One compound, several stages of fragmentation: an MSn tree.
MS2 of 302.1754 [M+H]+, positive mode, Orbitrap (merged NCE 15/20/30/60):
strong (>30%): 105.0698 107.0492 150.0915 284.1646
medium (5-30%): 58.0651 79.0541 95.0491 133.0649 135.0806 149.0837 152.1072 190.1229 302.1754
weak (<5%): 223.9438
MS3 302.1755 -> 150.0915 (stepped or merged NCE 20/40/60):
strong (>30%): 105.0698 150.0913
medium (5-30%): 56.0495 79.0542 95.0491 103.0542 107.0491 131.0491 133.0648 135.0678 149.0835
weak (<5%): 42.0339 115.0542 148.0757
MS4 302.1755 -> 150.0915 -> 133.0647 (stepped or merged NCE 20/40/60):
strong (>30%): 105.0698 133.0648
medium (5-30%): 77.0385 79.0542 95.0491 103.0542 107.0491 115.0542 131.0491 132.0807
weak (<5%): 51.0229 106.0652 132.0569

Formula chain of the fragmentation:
C18H24NO3+ -(C9H12O2)-> C9H12NO+ -(H3N)-> C9H9O+
Question: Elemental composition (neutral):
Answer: C18H23NO3
Question: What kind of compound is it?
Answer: Phenylpropanes
Question: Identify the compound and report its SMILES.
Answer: CC(COc1ccccc1)NC(C)C(O)c1ccc(O)cc1
Question: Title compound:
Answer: isoxsuprine
